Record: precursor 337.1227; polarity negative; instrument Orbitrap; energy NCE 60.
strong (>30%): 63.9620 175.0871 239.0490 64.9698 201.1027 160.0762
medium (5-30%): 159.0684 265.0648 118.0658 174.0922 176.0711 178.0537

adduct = [M-H]-
precursor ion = C16H21N2O4S-
formula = C16H22N2O4S
smiles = O=C1CCCc2cc(S(=O)(=O)NC3CCC(O)CC3)ccc2N1
